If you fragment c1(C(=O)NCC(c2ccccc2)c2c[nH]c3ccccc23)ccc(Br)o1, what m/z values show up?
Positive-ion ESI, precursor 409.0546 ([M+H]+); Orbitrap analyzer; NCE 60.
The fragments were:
1) 172.9229|100
2) 103.0538|36
3) 105.0695|11
4) 220.1117|11
5) 142.0647|7
6) 205.0882|6
7) 106.0728|5
8) 145.0644|5
9) 116.9331|4
10) 117.0695|4
11) 204.0802|3
12) 118.0646|3
13) 115.0538|3
14) 155.0599|2
